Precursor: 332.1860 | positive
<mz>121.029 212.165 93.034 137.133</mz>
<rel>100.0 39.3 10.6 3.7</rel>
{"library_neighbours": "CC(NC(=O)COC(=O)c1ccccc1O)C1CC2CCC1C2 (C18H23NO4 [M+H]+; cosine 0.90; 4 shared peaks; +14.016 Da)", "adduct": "[M+H]+", "formula": "C19H25NO4", "precursor_ion": "C19H26NO4+", "fragments": "212.165 C12H22NO2+; 137.133 C10H17+; 121.029 C7H5O2+; 93.034 C6H5O+", "rdbe": "8", "smiles": "CC1(C)CC2CC(C)(CN2C(=O)COC(=O)c2ccc(O)cc2)C1", "instrument": "Bruker timsTOF Pro 2", "collision_energy": "40 eV", "ccs": "181.6"}
